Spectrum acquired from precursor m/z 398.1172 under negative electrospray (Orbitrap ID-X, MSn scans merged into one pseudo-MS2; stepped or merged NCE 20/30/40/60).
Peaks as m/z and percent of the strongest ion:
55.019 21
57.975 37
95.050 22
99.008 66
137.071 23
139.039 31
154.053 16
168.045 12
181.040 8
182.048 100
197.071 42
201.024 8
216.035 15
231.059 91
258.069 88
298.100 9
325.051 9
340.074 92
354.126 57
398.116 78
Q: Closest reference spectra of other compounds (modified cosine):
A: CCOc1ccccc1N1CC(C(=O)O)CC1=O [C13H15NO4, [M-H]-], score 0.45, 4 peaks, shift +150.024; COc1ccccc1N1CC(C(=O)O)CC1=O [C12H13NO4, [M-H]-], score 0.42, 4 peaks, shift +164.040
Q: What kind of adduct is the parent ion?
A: [M-H]-
Q: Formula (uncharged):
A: C20H21N3O4S
Q: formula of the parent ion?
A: C20H20N3O4S-
Q: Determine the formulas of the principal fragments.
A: 354.126 C19H20N3O2S-; 258.069 C13H12N3OS-; 231.059 C12H11N2OS-; 139.039 C7H7O3-; 99.008 C4H3O3-; 95.050 C6H7O-; 55.019 C3H3O-
Q: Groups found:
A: lactone; amide; methoxy; benzene ring; indole; thiazole
Q: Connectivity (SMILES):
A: COc1ccc2[nH]c(C)c(-c3csc(NC(=O)C4CC(=O)OC4(C)C)n3)c2c1
